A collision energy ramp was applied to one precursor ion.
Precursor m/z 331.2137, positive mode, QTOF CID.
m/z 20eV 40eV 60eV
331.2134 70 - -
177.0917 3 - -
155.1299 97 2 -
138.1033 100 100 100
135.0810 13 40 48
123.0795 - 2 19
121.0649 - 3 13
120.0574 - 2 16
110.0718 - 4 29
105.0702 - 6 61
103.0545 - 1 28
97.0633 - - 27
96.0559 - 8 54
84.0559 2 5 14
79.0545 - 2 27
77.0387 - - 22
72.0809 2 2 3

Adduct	[M+H]+
Fragments	155.1299 C7H15N4+, 138.1033 C7H12N3+, 135.0810 C9H11O+, 123.0795 C8H11O+, 121.0649 C8H9O+, 120.0574 C6H6N3+, 105.0702 C8H9+, 103.0545 C8H7+
Formula	C18H26N4O2
Smiles	COc1cccc(C(C)CC(=O)NC(c2nnc(C)[nH]2)C(C)C)c1
